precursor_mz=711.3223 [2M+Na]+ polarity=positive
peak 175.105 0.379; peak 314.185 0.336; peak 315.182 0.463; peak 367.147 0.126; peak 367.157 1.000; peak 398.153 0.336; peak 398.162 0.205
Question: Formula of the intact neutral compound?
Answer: C15H22F2N4O3
Question: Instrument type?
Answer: Bruker timsTOF Pro 2
Question: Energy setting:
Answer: 40 eV
Question: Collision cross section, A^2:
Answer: 251.5
